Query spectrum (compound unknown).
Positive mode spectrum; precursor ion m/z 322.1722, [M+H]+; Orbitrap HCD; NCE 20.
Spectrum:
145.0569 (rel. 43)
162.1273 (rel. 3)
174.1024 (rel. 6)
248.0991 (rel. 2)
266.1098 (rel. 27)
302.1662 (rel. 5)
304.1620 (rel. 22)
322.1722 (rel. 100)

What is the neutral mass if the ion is [M+H]+? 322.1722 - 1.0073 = 321.1649 Da.
How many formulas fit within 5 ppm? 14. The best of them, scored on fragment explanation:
C7H19F4N9O +0.2 ppm, 60%
C17H21F2N3O -1.1 ppm, 100%
C12H19N9O2 -3.9 ppm, 53%
C14H22F3N3O2 -4.6 ppm, 67%
Fragment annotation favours C17H21F2N3O, with a -1.1 ppm error and RDBE of 8.
Fragment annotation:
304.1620 C17H20F2N3+, loss of water (H2O)
302.1662 C17H21FN3O+, loss of hydrogen fluoride (FH)
266.1098 C13H14F2N3O+, loss of C4H8
162.1273 C11H16N+, loss of C6H6F2N2O
145.0569 C6H7F2N2+, loss of C11H15NO
Fragment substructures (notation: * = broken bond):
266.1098 *c1ccc(NC(=O)Cn2nc(C(F)F)cc2C)cc1
145.0569 *Cn1nc(C(F)F)cc1C
Candidate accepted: CCC(C)c1ccc(NC(=O)Cn2nc(C(F)F)cc2C)cc1, C17H21F2N3O.
